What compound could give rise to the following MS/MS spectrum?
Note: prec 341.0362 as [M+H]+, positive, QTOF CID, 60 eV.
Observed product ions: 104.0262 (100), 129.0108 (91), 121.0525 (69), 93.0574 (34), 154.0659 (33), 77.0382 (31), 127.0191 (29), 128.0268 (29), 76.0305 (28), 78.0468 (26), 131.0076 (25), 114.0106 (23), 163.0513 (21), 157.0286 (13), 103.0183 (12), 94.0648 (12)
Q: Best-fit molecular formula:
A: C14H13ClN2O4S
Q: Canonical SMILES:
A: COc1ccc(Cl)c(NS(=O)(=O)c2ccc(C(N)=O)cc2)c1
